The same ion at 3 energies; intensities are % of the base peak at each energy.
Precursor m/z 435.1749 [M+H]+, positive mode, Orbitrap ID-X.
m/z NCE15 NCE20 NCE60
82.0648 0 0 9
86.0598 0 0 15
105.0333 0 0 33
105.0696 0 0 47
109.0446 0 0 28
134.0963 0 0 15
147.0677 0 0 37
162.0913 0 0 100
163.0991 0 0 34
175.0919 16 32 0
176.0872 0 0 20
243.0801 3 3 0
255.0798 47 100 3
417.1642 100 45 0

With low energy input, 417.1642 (C22H26FN2O3S+) is the prominent product ion; with high energy input, 162.0913 (C10H12NO+) is.
Annotate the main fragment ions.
417.1642 C22H26FN2O3S+, 255.0798 C11H15N2O3S+, 176.0872 C11H11FN+, 175.0919 C12H12F+, 163.0991 C10H13NO+, 162.0913 C10H12NO+, 147.0677 C9H9NO+, 134.0963 C9H12N+
State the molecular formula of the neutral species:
C22H27FN2O4S
Structural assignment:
c1ccc(CC2(O)CCN(S(=O)(=O)c3cccc(C(=O)N(C)CC)c3)CC2)c(F)c1
